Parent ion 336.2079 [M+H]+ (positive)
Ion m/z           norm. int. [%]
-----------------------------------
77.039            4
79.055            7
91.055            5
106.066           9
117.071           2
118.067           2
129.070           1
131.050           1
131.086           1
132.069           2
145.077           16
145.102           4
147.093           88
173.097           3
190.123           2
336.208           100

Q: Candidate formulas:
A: C21H25N3O (+2.6 ppm), C10H25N9O4 (-6.9 ppm), C18H29N3OS (-7.5 ppm); 19 CHNOPSFCl formulas within 10 ppm
Q: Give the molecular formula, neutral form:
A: C21H25N3O
Q: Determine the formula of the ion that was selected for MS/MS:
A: C21H26N3O+
Q: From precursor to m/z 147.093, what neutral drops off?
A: C12H15NO
Q: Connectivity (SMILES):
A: Cc1ncc2c(n1)CCCC2NC(=O)C1(CCc2ccccc2)CC1
Q: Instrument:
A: Bruker timsTOF Pro 2
Q: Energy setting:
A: stepped 20/40/60 eV
Q: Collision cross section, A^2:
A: 178.9
